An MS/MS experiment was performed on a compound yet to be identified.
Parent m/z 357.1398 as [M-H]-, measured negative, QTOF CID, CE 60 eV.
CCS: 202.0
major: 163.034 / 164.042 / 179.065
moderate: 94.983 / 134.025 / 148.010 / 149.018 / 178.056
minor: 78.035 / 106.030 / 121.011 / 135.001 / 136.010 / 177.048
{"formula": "C18H22N4O2S", "smiles": "CC(C)c1nn(C)c2sc(C(=O)Nc3ccc(OCCN)cc3)cc12"}
